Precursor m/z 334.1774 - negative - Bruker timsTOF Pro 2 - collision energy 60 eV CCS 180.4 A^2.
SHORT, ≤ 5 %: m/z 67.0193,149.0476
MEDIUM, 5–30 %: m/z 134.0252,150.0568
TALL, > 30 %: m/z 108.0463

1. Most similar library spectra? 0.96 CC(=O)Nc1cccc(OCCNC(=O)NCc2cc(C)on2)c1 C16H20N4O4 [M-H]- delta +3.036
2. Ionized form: [M-H]-
3. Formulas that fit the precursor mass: C17H25N3O4 (+0.5 ppm), C17H31ClFNS (-0.9 ppm), C18H21N7 (-3.5 ppm), C17H28ClF2NO (+5.8 ppm); 27 CHNOPSFCl formulas within 10 ppm
4. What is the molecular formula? C17H25N3O4
5. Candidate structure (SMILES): CC(=O)Nc1cccc(OCCNC(=O)NC2CCC(O)CC2)c1
